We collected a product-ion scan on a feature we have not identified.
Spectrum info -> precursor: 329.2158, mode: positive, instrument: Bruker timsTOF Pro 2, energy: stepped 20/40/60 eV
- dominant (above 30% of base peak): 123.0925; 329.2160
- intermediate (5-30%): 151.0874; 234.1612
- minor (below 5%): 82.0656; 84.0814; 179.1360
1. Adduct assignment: [M+H]+
2. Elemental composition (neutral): C16H26F2N4O
3. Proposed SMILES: N1(C(=O)C(C)c2c(C)n[nH]c2C)CCC(N(C)CC(F)F)CC1
4. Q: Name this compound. 1-{4-[(2,2-difluoroethyl)(methyl)amino]piperidin-1-yl}-2-(3,5-dimethyl-1H-pyrazol-4-yl)propan-1-one
